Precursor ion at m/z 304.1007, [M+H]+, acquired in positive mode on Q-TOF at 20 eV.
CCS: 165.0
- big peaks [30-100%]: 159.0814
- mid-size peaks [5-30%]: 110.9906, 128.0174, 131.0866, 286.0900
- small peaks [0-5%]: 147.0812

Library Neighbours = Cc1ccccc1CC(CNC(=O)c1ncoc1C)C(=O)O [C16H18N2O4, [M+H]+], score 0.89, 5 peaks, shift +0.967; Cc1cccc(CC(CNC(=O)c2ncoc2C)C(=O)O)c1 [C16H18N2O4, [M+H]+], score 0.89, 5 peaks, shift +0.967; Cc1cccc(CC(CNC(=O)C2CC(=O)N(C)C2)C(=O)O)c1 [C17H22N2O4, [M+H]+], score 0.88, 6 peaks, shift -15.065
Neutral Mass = 303.0929
Candidate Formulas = C6H13ClF3N9 (-0.1 ppm), C16H17NO3S (+1.7 ppm), C10H20Cl2FN3O2 (+5.8 ppm), C14H14FN5S (-6.5 ppm); 45 CHNOPSFCl formulas within 10 ppm
Formula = C16H17NO3S
Fragments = 286.0900 C16H16NO2S+, 159.0814 C11H11O+, 131.0866 C10H11+, 128.0174 C5H6NOS+, 110.9906 C5H3OS+
Neutral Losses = H2O (water) to 286.0900
Rdbe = 9
Smiles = O=C(O)C(CNC(=O)c1ccsc1)Cc1ccccc1C
Name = 2-[(2-methylphenyl)methyl]-3-[(thiophen-3-yl)formamido]propanoic acid
